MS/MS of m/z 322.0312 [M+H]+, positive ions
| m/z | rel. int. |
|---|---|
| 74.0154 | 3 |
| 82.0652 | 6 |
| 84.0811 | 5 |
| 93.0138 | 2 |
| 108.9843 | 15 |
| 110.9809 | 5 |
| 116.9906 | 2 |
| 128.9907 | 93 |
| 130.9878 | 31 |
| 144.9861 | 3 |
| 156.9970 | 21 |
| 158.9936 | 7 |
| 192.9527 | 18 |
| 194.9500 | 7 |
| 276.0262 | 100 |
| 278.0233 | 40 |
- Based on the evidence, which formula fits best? C12H13ClFNO4S
- Fragment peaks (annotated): 276.0262 C11H12ClFNO2S+, 192.9527 C6H3ClFO2S+, 128.9907 C6H3ClF+, 108.9843 C6H2Cl+, 82.0652 C5H8N+
- What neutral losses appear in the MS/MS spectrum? CH2O2 (formic acid (or H2O + CO)) to 276.0262
- Structure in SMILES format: CC1CCC(C(=O)O)N1S(=O)(=O)c1cc(F)ccc1Cl
- MS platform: Bruker timsTOF Pro 2
- Collision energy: stepped 20/40/60 eV
- CCS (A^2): 157.4
